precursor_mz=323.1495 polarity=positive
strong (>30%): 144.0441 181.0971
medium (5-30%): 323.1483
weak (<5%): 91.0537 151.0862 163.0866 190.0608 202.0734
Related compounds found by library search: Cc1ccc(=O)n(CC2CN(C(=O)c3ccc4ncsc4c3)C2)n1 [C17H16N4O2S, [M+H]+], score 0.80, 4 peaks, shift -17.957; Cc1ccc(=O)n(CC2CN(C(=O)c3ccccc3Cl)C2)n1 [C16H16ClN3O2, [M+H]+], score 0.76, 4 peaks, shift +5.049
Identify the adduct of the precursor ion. [M+H]+
Possible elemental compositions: C18H26OS2 (-0.9 ppm), C14H23FO7 (-1.7 ppm), C10H19F5N4O2 (-1.8 ppm), C18H18N4O2 (-2.3 ppm); 19 CHNOPSFCl formulas within 5 ppm
Neutral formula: C18H18N4O2
Ion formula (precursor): C18H19N4O2+
Elucidated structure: Cc1ccc(=O)n(CC2CN(C(=O)c3ccc4cc[nH]c4c3)C2)n1
Name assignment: 2-{[1-(1H-indole-6-carbonyl)azetidin-3-yl]methyl}-6-methyl-2,3-dihydropyridazin-3-one
MS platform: Orbitrap ID-X
Collision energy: 30% (normalized)
